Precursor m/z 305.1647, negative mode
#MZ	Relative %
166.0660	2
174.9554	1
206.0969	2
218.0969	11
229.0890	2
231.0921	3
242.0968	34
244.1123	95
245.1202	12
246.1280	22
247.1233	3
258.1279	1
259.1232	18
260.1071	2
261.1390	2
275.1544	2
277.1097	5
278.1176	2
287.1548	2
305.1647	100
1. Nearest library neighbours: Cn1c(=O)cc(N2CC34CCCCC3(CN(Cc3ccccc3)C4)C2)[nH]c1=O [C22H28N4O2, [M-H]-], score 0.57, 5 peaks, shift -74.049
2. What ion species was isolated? [M-H]-
3. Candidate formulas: C15H22F4N2 (+0.2 ppm), C12H26N4O3S (-1.9 ppm), C14H27ClN2O3 (+3.1 ppm), C12H23F5N2O (-3.5 ppm), C20H22N2O (-4.0 ppm); 9 CHNOPSFCl formulas within 5 ppm
4. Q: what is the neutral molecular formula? C20H22N2O
5. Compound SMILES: OCCNC1CCCc2c1[nH]c1ccc(-c3ccccc3)cc21
6. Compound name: CASIN
7. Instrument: Orbitrap ID-X, MSn scans merged into one pseudo-MS2
8. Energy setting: stepped or merged NCE 20/40/45/60
